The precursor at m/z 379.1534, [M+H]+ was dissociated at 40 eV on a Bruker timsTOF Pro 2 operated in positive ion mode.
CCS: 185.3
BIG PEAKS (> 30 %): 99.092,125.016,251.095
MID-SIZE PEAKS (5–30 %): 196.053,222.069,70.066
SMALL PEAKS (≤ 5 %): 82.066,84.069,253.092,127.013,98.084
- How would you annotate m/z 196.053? C10H11ClNO+
- Identify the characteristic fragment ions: 125.016 = chlorobenzyl
- Formula: C18H23ClN4O3
- Write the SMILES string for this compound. COC(C)c1noc(CN2CCN(C(=O)Cc3ccccc3Cl)CC2)n1
